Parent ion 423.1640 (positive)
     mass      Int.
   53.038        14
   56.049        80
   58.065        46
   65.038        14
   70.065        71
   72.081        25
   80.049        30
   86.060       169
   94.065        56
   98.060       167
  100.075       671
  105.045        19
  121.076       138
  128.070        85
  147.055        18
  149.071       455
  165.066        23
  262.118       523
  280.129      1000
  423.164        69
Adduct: [M+H]+
Neutral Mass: 422.1566
Formula: C20H21F3N4O3
Smiles: N1(C(=O)c2cc(C3CC3)n(CC(=O)Nc3cccc(C(F)(F)F)c3)n2)CCOCC1
Instrument: Orbitrap ID-X, MSn scans merged into one pseudo-MS2
Collision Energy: merged NCE 20/30/40/60
